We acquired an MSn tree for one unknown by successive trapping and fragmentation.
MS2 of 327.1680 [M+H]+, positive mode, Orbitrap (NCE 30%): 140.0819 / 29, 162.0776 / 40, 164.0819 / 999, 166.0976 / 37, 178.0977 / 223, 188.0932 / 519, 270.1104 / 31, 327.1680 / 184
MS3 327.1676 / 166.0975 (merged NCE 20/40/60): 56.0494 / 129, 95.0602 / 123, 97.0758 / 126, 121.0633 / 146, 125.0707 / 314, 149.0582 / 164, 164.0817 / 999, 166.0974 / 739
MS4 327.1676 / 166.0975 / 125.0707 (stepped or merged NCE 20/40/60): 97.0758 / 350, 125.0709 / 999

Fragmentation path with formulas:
C15H19N8O+, minus C7H7N5 gives C8H12N3O+, minus C2H3N gives C6H9N2O+
FORMULA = C15H18N8O
SMILES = Cc1nnc2ccc(N3CC(N(C)c4nccn(C)c4=O)C3)nn12
